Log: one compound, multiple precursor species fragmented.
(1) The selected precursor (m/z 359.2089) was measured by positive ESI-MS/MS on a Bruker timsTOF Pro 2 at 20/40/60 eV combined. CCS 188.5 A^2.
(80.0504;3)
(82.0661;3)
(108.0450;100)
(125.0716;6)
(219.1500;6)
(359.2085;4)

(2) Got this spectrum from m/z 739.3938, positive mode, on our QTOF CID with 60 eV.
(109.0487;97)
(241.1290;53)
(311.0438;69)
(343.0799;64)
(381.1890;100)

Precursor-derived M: 358.2016 from 359.2089 as [M+H]+; 358.2023 from 739.3938 as [2M+Na]+.
1. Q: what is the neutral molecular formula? C19H26N4O3
2. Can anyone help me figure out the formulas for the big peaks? from the [M+H]+ precursor, 219.1500 C13H19N2O+; 125.0716 C6H9N2O+; 108.0450 C6H6NO+; 82.0661 C5H8N+; 80.0504 C5H6N+
3. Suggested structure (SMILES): C1(NC(=O)c2ccn(C)c2)(c2noc(C3CCCO3)n2)CCCCCC1
